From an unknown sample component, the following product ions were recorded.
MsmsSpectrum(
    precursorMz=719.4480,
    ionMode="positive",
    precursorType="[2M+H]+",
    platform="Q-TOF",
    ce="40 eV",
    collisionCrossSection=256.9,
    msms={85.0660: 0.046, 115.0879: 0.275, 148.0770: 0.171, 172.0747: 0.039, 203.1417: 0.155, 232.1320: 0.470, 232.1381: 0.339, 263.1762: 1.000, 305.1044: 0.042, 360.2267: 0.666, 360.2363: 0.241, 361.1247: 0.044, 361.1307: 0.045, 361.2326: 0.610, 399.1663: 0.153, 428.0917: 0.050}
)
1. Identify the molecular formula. C20H29N3O3
2. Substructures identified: lactam; methoxy; urea; benzene ring
3. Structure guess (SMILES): O(C)c1ccc(C2(CNC(=O)NC3CC(=O)N(C)C3)CCCCC2)cc1
